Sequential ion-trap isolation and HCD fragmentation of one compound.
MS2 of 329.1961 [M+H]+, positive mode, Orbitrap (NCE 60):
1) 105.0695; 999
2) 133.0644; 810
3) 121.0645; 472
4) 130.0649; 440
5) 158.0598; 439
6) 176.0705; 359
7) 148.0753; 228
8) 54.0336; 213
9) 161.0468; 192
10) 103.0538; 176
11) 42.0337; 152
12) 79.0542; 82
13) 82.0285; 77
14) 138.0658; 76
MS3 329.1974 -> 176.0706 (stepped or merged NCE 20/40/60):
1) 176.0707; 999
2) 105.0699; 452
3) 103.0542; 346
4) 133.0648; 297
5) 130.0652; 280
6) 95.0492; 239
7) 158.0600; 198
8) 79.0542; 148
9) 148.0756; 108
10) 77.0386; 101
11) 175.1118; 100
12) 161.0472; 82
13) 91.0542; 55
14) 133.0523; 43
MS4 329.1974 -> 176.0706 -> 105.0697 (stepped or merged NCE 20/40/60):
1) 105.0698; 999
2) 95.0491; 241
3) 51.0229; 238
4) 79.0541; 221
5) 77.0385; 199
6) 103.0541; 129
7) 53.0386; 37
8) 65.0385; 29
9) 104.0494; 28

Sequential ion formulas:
C18H25N4O2+ -(C8H15N3)-> C10H10NO2+ -(C2HNO2)-> C8H9+
{"formula": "C18H24N4O2", "smiles": "CCCOc1ccc2c(c1)CCN(C(=O)Cc1cn(CC)nn1)C2"}
